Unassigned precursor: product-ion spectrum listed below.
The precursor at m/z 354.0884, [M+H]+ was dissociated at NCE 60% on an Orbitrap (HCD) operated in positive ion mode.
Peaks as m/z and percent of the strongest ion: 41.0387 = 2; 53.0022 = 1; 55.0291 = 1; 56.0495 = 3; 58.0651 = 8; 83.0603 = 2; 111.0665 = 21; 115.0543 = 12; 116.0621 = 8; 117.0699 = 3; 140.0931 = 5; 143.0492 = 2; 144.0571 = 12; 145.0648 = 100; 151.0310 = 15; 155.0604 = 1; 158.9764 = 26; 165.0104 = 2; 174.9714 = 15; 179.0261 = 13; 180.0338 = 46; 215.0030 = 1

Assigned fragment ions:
174.9714 C7H5Cl2O+, 158.9764 C7H5Cl2+, 151.0310 C9H8Cl+, 145.0648 C10H9O+, 111.0665 C4H7N4+
Ion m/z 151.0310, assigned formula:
C9H8Cl+
The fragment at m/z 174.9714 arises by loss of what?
C8H13N5
Molecular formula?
C15H17Cl2N5O
In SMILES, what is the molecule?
Clc1ccc2c(c1Cl)OCCCC2NCc1nnnn1C1CC1
